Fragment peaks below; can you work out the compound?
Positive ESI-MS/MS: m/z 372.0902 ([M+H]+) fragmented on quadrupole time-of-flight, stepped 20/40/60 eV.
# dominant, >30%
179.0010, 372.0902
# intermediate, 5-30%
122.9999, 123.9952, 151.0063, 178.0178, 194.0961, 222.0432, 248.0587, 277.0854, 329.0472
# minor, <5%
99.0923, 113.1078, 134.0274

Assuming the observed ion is [M+H]+, M is 372.0902 - 1.0073 = 371.0829 Da.
Mass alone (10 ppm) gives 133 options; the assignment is C14H18ClN5O3S, error +2.8 ppm, RDBE 8.
Assigned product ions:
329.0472 C12H14ClN4O3S+, loss of C2H5N
277.0854 C13H14ClN4O+, loss of CH5NO2S
248.0587 C12H11ClN3O+, loss of C2H8N2O2S
222.0432 C10H9ClN3O+, loss of C4H10N2O2S
179.0010 C8H4ClN2O+, loss of C6H15N3O2S
151.0063 C7H4ClN2+, loss of C7H15N3O3S
134.0274 C4H8NO2S+, loss of C10H11ClN4O
99.0923 C5H11N2+, loss of C9H8ClN3O3S
Observed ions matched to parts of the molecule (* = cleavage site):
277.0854 *CN1CCN(C(=O)c2n[nH]c3ccc(Cl)cc23)CC1
248.0587 *CCN(CC*)C(=O)c1n[nH]c2ccc(Cl)cc12
179.0010 *C(=O)c1n[nH]c2ccc(Cl)cc12
151.0063 *c1n[nH]c2ccc(Cl)cc12
Identified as 2-[4-(5-chloro-1H-indazole-3-carbonyl)piperazin-1-yl]ethane-1-sulfonamide (C14H18ClN5O3S); SMILES: NS(=O)(=O)CCN1CCN(C(=O)c2n[nH]c3ccc(Cl)cc23)CC1
